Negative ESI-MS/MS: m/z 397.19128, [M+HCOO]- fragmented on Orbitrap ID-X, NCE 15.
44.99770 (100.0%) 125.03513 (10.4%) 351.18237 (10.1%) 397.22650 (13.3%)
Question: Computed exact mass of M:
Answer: 352.1933
Question: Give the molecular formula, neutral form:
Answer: C17H28N4O2S
Question: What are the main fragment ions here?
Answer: 125.03513 C5H5N2O2-
